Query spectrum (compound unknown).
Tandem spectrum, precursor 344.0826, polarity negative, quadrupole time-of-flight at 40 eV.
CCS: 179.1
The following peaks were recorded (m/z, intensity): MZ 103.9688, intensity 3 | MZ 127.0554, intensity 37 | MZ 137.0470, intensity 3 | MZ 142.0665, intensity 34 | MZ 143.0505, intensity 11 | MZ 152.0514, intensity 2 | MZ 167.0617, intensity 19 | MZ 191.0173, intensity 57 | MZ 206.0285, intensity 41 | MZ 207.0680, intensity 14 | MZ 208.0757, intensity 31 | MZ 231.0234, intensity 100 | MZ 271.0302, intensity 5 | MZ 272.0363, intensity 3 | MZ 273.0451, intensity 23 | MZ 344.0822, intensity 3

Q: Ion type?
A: [M-H]-
Q: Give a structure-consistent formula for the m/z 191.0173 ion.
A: C10H7O2S-
Q: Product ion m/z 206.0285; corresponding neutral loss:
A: C5H6N4O
Q: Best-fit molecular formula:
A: C15H15N5O3S
Q: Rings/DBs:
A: 11
Q: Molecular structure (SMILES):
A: CNC(=O)Cn1cnc(NS(=O)(=O)c2ccc3ccccc3c2)n1
